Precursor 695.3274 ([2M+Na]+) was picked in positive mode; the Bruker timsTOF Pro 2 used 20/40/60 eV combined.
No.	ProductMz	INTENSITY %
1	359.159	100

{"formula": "C17H24N2O5", "fragments": "359.159 C17H24N2NaO5+"}
